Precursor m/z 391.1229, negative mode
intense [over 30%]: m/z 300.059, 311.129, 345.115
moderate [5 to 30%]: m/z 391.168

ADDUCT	[M+HCOO]-
CANDIDATE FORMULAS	C20H18N4S (-1.5 ppm), C11H18N6O7 (+2.9 ppm), C17H24F2OS2 (+3.0 ppm), C15H22O9 (-4.9 ppm); 41 CHNOPSFCl formulas within 5 ppm
FORMULA	C20H18N4S
INSTRUMENT	Orbitrap ID-X
COLLISION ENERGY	NCE 20%
